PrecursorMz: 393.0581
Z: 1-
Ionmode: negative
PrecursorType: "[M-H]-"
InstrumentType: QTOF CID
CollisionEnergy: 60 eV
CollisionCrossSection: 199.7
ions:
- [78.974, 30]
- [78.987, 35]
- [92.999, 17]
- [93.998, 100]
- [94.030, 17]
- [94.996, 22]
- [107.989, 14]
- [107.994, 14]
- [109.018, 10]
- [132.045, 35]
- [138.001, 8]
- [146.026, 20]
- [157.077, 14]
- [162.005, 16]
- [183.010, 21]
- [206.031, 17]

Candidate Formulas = C17H18N2O5S2 (-0.9 ppm), C14H16F2N2O7S (+1.9 ppm), C18H16F2N2O2S2 (+8.2 ppm), C9H14ClF3N6O6 (+9.7 ppm); 223 CHNOPSFCl formulas within 10 ppm
Formula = C17H18N2O5S2
Fragments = 93.998 CH4NO2S-, 78.987 CH3O2S-, 78.974 HNO2S-
Smiles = CS(=O)(=O)NCc1ccc(C(=O)N(Cc2ccco2)Cc2cccs2)o1
